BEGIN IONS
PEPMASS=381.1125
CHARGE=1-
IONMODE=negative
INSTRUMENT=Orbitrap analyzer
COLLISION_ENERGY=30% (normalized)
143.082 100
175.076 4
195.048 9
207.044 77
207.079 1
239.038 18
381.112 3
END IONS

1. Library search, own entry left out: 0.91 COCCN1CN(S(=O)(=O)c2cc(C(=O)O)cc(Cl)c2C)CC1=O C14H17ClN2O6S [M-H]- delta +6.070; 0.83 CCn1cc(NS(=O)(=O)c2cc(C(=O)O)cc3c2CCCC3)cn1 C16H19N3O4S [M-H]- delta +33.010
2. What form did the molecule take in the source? [M-H]-
3. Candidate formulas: C17H22N2O6S (-0.2 ppm), C13H26F3O5PS (+1.9 ppm), C15H22ClF3N4S (-2.1 ppm), C10H19F5N6O2S (-3.3 ppm), C17H25ClF2O3S (+4.4 ppm); 78 CHNOPSFCl formulas within 5 ppm
4. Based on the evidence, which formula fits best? C17H22N2O6S
5. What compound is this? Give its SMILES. COCCN1CN(S(=O)(=O)c2cc(C(=O)O)cc3c2CCCC3)CC1=O
